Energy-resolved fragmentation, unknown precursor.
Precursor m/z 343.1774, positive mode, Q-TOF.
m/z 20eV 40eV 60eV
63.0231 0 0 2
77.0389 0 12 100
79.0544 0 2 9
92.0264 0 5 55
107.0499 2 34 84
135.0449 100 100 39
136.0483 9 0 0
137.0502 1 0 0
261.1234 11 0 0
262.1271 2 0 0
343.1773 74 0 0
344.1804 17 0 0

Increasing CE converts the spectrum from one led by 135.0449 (C8H7O2+) to one led by 77.0389 (C6H5+).
Question: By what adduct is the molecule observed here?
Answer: [M+H]+
Question: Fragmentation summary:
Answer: 135.0449 C8H7O2+; 107.0499 C7H7O+; 77.0389 C6H5+
Question: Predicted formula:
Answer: C18H22N4O3
Question: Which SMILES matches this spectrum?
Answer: COc1cccc(C(=O)N2CCCN(c3nc(C4CC4)no3)CC2)c1
